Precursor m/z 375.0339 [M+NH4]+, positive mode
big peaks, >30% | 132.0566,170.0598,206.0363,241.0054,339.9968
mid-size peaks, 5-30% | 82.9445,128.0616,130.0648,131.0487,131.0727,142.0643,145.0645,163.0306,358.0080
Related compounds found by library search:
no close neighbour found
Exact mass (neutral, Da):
357.0005
Proposed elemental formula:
C12H14Cl2FNO4S
Give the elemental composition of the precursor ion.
C12H18Cl2FN2O4S+
Which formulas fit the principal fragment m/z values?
358.0080 C12H15Cl2FNO4S+, 339.9968 C12H13Cl2FNO3S+, 82.9445 CHCl2+
Which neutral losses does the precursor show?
H3N (ammonia from the adduct) to 358.0080
Identify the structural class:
Benzenoids > Benzene and substituted derivatives > Benzenesulfonyl compounds
Compound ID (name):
Florfenicol
Structure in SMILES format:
CS(=O)(=O)c1ccc(C(O)C(CF)NC(=O)C(Cl)Cl)cc1
Which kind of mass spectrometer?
Orbitrap ID-X
CE:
stepped or merged NCE 15/20/60
